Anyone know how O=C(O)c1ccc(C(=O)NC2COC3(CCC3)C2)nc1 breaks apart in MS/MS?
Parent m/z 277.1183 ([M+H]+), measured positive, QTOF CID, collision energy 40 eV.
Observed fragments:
strong (>30%): 122.024
medium (5-30%): 77.039 191.045 150.019 91.055 136.040 163.051 140.035 93.071 81.070 67.055
weak (<5%): 167.045 79.054 168.030 94.028 179.086
